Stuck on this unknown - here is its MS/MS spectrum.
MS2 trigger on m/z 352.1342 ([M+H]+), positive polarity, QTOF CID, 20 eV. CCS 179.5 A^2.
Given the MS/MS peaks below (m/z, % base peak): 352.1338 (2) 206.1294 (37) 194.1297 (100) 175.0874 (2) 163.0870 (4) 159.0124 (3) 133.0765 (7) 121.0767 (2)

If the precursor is [M+H]+, then M = 352.1342 - 1.0073 = 351.1269 Da.
Mass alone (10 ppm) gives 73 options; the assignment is C16H19ClFN5O, error +2.0 ppm, RDBE 9.
Assigned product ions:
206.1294 C11H16N3O+, loss of C5H4ClFN2
194.1297 C10H16N3O+, loss of C6H4ClFN2
163.0870 C9H11N2O+, loss of C7H9ClFN3
159.0124 C6H5ClFN2+, loss of C10H15N3O
133.0765 C8H9N2+, loss of C8H11ClFN3O
The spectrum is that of (5R,6S)-5-{[(5-chloro-3-fluoropyridin-2-yl)amino]methyl}-1-methyl-6-(1-methyl-1H-pyrazol-4-yl)piperidin-2-one, C16H19ClFN5O, SMILES CN1C(=O)CCC(CNc2ncc(Cl)cc2F)C1c1cnn(C)c1.
